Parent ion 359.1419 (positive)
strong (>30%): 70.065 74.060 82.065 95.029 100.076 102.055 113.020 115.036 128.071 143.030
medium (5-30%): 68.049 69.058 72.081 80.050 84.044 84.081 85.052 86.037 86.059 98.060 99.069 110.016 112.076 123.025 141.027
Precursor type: [M+H]+
Top-ranked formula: C16H20F2N2O5
Elemental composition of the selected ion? C16H21F2N2O5+
Give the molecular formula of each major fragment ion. 115.036 C6H5F2+; 113.020 C6H3F2+; 74.060 C3H8NO+
SMILES: CN(CC(=O)O)CC1CN(C(=O)COc2ccc(F)cc2F)CCO1
Instrument: Bruker timsTOF Pro 2
Which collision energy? 60 eV
CCS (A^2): 176.5
